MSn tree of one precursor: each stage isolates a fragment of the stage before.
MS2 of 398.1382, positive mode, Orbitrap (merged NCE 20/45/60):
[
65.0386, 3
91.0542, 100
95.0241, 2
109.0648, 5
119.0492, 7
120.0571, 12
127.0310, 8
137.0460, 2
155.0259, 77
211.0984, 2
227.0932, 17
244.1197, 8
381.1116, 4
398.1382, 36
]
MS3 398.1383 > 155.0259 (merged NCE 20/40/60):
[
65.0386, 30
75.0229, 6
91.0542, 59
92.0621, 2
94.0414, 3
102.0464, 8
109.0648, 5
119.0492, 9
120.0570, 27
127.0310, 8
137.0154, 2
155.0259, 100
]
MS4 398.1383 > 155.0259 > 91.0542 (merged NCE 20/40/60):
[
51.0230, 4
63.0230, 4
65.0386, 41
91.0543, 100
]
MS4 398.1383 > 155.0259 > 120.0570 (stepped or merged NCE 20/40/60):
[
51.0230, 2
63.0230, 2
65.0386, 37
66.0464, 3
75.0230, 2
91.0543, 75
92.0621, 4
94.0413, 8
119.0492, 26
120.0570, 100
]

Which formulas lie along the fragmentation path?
C20H21ClN5O2+ -(C12H13N5O)-> C8H8ClO+ -(CHClO)-> C7H7+
C20H21ClN5O2+ -(C12H13N5O)-> C8H8ClO+ -(Cl)-> C8H8O+
1. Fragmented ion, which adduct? [M+H]+
2. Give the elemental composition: C20H20ClN5O2
3. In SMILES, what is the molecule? NC(=O)c1cnc(NCCc2ccc(O)c(Cl)c2)nc1NCc1ccccc1
